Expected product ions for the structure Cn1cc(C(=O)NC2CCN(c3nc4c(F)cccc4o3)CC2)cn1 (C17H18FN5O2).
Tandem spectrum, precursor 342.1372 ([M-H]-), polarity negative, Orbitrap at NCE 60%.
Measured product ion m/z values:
41.9982 : 215 CNO-
81.0452 : 940 C4H5N2-
150.0230 : 292
151.0307 : 1000
